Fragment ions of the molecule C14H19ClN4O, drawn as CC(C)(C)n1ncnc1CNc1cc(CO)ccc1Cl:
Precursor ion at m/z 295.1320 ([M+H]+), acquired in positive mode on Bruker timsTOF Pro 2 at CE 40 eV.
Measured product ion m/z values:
```text
(82.041, 2) = C3H4N3+
(131.061, 17)
(140.027, 2) = C7H7ClN+
(157.029, 7)
(158.037, 2) = C7H9ClNO+
(158.072, 64)
(170.037, 35) = C8H9ClNO+
(184.075, 19)
(185.083, 100) = C10H9N4+
(221.060, 6) = C10H10ClN4+
```
CCS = 167.4
